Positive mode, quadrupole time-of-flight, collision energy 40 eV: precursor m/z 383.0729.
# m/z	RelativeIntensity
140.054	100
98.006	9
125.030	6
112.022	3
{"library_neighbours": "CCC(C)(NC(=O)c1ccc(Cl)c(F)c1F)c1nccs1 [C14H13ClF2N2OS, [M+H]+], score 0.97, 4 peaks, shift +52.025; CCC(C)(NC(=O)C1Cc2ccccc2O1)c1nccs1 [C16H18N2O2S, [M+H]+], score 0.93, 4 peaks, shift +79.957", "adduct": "[M+H]+", "neutral_mass": "382.0657", "formula": "C16H18N2O5S2", "fragments": "140.054 C7H10NS+; 125.030 C6H7NS+", "groups": "carboxylic acid; sulfonamide; benzene ring; thiazole", "smiles": "CCC(C)(NS(=O)(=O)c1ccc2c(c1)CC(C(=O)O)O2)c1nccs1"}
